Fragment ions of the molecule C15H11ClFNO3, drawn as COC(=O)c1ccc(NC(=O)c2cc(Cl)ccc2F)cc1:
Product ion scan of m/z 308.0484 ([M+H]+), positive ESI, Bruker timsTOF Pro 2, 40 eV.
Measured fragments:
mz,intensity,formula
77.0391,8,C6H5+
121.0292,3,
128.9908,16,C6H3ClF+
156.9856,100,C7H3ClFO+
232.0324,6,C13H8ClFN+
248.0281,3,C13H8ClFNO+
Ion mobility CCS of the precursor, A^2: 169.8
